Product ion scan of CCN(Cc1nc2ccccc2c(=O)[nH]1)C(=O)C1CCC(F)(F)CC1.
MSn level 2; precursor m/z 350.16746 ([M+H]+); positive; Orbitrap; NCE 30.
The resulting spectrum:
mass_to_charge = [58.06488, 99.06010, 147.05505, 204.11304];
int = [3, 9, 13, 100];
